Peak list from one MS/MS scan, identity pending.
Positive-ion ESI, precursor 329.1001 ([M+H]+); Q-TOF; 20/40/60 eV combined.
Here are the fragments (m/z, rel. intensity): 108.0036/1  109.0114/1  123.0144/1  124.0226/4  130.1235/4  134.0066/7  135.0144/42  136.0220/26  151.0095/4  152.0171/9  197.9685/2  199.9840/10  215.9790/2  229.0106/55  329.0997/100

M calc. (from [M+H]+): 329.1001 - 1.0073 = 328.0928 Da
Taking C14H20N2O3S2 from the 76 candidates at 10 ppm (+3.9 ppm error, RDBE 6).
Product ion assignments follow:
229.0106 C8H9N2O2S2+, loss of C6H12O
199.9840 C7H6NO2S2+, loss of C7H15NO
136.0220 C7H6NS+, loss of C7H15NO3S
135.0144 C7H5NS+, loss of C7H16NO3S
134.0066 C7H4NS+, loss of C7H17NO3S
130.1235 C7H16NO+, loss of C7H5NO2S2
The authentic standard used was N-(1-hydroxy-3,3-dimethylbutan-2-yl)-N-methylthieno[3,2-b]pyridine-6-sulfonamide, C14H20N2O3S2, SMILES CC(C)(C)C(CO)N(C)S(=O)(=O)c1cnc2ccsc2c1.
